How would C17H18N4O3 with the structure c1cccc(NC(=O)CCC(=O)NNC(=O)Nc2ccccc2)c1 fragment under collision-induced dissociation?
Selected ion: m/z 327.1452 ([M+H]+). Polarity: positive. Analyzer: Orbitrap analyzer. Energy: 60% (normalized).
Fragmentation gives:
54.034(52) C3H4N+
55.018(257) C3H3O+
59.024(82) CH3N2O+
87.055(393) C3H7N2O+
92.049(181) C6H6N+
94.065(625) C6H8N+
95.049(100)
97.039(24) C4H5N2O+
105.044(36) C6H5N2+
106.065(33) C7H8N+
115.050(999) C4H7N2O2+
120.044(602) C7H6NO+
120.081(97) C8H10N+
130.065(76) C9H8N+
148.076(480) C9H10NO+
176.071(571) C10H10NO2+
